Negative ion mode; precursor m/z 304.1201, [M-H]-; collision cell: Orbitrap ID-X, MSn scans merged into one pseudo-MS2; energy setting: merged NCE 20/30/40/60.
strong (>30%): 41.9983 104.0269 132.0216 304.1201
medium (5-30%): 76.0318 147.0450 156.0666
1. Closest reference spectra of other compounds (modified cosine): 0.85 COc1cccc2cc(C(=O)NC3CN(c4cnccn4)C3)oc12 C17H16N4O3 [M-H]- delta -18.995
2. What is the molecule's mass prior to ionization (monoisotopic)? 305.1263
3. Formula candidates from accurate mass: C9H17ClFN9 (-1.9 ppm), C16H19NO5 (+3.5 ppm), C14H21F2NO2S (+4.2 ppm); 16 CHNOPSFCl formulas within 5 ppm
4. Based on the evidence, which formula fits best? C16H19NO5
5. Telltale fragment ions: 41.9983 = cyanate
6. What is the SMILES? COc1cccc2cc(C(=O)NCC3(O)CCOCC3)oc12
